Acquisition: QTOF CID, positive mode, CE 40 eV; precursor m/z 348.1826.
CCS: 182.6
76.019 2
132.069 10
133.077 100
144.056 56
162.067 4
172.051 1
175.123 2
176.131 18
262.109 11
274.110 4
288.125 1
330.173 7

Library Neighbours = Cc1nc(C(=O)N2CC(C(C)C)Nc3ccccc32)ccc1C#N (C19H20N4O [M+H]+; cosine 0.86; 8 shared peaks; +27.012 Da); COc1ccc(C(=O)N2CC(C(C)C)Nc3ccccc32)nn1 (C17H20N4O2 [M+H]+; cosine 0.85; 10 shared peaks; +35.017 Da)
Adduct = [M+H]+
Candidate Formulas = C12H23ClFN9 (+1.2 ppm), C20H21N5O (+2.1 ppm), C12H25F4N5S (-3.9 ppm), C10H27FN5O5P (+5.6 ppm), C9H23F2N7O5 (+7.1 ppm); 40 CHNOPSFCl formulas within 10 ppm
Formula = C20H21N5O
Smiles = CC(C)C1CN(C(=O)c2cc(-n3cccn3)ccn2)c2ccccc2N1
